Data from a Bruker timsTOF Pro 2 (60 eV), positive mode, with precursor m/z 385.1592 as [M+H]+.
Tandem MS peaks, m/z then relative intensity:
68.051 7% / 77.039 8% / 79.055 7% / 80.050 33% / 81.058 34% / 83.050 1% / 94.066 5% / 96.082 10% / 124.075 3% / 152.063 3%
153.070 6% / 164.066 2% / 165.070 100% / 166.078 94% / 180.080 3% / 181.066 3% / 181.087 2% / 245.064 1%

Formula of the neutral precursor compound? C21H24N2O3S
Proposed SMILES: CCc1onc(C)c1CNC(c1ccccc1)c1cccc(S(C)(=O)=O)c1
Substance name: [(5-ethyl-3-methyl-1,2-oxazol-4-yl)methyl][(3-methanesulfonylphenyl)(phenyl)methyl]amine
